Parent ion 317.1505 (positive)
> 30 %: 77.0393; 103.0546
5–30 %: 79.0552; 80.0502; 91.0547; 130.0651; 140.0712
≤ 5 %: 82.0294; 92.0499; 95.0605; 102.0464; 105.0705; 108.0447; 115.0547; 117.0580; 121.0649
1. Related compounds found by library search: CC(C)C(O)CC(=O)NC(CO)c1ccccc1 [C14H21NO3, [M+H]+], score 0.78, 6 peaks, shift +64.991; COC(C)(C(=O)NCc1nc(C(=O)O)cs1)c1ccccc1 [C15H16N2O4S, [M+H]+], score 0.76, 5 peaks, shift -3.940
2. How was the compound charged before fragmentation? [M+H]+
3. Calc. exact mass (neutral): 316.1423
4. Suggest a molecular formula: C17H20N2O4
5. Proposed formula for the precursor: C17H21N2O4+
6. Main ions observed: 103.0546 C8H7+; 91.0547 C7H7+; 77.0393 C6H5+
7. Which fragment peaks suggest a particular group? 91.0547 = benzyl/tropylium, 77.0393 = phenyl
8. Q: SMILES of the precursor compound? COCc1cc(C2CN(C(=O)C(O)Cc3ccccc3)C2)no1
9. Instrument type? Bruker timsTOF Pro 2
10. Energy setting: 60 eV
11. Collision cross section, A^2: 177.2
